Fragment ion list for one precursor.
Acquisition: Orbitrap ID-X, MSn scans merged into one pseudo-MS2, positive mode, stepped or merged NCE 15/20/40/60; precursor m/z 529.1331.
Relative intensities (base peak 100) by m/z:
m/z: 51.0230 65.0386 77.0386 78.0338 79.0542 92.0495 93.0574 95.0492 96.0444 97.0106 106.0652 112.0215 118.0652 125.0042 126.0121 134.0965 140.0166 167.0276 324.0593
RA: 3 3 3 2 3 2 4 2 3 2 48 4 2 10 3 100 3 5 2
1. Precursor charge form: [M]+
2. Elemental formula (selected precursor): C23H25N6O5S2+
3. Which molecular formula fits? C23H25N6O5S2+
4. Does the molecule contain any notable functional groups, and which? carboxylic acid, amide, lactam, thioether, pyridine, thiazole
5. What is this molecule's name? Cefquinome
6. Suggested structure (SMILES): CON=C(C(=O)NC1C(=O)N2C(C(=O)O)=C(C[n+]3cccc4c3CCCC4)CSC12)c1csc(N)n1
